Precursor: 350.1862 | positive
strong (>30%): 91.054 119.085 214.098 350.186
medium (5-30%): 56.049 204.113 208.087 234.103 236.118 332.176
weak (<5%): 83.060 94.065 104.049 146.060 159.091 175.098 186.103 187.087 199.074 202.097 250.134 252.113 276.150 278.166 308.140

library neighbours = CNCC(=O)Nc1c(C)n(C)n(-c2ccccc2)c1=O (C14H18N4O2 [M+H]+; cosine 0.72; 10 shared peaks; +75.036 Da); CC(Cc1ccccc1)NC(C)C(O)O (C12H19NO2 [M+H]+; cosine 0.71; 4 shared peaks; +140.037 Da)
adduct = [M+H]+
candidate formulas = C21H23N3O2 (-0.3 ppm), C12H25FN7O2P (-0.6 ppm), C18H27ClF3N (+1.5 ppm); 19 CHNOPSFCl formulas within 5 ppm
formula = C21H23N3O2
smiles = Cc1c(NC(=O)C(C)(C)c2ccccc2)c(=O)n(-c2ccccc2)n1C
instrument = Orbitrap ID-X
collision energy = merged NCE 20/30/45/60
